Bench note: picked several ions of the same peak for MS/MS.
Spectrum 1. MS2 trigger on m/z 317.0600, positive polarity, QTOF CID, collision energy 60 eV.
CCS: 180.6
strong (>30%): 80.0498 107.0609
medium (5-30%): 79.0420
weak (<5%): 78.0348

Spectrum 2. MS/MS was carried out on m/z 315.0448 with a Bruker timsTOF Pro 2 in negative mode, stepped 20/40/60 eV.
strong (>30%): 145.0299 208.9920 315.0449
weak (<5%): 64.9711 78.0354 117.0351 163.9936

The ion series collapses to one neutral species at 316.0527 from 317.0600 as [M+H]+; 316.0521 from 315.0448 as [M-H]-.
Formula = C15H12N2O4S
Fragments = from the [M+H]+ precursor, 107.0609 C6H7N2+; 80.0498 C5H6N+; 79.0420 C5H5N+
Smiles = O=c1ccc2cc(S(=O)(=O)NCc3ccncc3)ccc2o1
